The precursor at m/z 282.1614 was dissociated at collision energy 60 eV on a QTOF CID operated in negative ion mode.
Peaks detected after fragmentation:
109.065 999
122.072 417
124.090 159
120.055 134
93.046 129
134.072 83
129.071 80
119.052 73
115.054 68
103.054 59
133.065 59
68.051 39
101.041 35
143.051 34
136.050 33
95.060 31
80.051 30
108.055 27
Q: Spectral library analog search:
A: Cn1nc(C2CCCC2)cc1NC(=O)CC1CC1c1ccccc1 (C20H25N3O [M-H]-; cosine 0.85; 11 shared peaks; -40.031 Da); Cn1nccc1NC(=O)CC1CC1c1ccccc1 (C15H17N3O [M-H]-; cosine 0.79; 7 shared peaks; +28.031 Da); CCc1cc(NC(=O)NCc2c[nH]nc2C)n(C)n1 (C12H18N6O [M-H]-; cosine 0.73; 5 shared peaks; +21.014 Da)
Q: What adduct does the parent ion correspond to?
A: [M-H]-
Q: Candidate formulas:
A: C17H21N3O (+0.8 ppm), C15H26NO2P (-5.1 ppm), C11H23F2N3O3 (-7.3 ppm); 15 CHNOPSFCl formulas within 10 ppm
Q: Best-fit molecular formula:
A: C17H21N3O
Q: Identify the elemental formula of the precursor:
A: C17H20N3O-
Q: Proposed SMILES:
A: Cc1nn(C)c(NC(=O)CC2CC2c2ccccc2)c1C
